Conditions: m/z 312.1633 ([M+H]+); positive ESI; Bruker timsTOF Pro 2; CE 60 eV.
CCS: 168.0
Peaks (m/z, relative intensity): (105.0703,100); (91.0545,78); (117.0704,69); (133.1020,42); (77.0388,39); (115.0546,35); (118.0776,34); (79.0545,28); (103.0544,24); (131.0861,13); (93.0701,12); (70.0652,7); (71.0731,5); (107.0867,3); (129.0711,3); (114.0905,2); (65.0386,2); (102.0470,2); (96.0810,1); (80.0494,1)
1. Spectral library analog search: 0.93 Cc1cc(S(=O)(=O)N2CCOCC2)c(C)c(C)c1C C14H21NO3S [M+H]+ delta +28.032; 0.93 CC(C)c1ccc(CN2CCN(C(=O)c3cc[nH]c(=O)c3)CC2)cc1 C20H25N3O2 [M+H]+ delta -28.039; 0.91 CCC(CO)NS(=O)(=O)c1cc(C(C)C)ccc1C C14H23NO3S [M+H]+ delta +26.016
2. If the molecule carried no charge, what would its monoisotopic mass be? 311.1555
3. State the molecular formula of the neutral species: C16H25NO3S
4. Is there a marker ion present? 77.0388 = phenyl
5. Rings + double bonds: 5
6. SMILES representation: Cc1cc(C)c(C)c(S(=O)(=O)N2CC(C)OC(C)C2)c1C
